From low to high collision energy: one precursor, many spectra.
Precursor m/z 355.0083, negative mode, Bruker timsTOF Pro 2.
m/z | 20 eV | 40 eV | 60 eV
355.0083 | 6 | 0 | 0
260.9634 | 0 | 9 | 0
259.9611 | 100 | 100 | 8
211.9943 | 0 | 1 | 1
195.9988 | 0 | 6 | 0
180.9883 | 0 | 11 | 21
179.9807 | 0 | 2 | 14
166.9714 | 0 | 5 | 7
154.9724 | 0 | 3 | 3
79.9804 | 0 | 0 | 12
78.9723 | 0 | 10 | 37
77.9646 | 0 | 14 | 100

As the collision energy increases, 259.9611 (C9H7ClNO2S2-) gives way to 77.9646 (NO2S-) as the dominant ion.
Question: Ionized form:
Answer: [M-H]-
Question: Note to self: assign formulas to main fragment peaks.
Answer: 259.9611 C9H7ClNO2S2-, 180.9883 C9H6ClS-, 179.9807 C9H5ClS-, 79.9804 H2NO2S-, 77.9646 NO2S-
Question: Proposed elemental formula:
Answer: C13H13ClN4O2S2
Question: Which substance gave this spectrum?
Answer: 5-chloro-2-methyl-N-[1-(1H-1,2,4-triazol-3-yl)ethyl]-1-benzothiophene-3-sulfonamide
Question: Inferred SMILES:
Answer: CC(NS(=O)(=O)c1c(C)sc2ccc(Cl)cc12)c1nc[nH]n1
